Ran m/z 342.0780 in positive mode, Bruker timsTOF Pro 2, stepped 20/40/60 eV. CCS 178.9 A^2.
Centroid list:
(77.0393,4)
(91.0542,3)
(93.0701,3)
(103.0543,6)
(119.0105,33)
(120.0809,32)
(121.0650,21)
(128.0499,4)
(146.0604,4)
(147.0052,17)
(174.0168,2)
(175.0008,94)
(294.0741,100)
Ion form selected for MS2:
[M+H]+
Formula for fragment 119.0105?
C5H2F3+
Mass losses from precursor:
CH4S (methanethiol) to 294.0741
Which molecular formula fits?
C16H14F3NO2S
Name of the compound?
2,4,5-trifluoro-3-hydroxy-N-{4-[2-(methylsulfanyl)ethyl]phenyl}benzamide
SMILES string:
CSCCc1ccc(NC(=O)c2cc(F)c(F)c(O)c2F)cc1
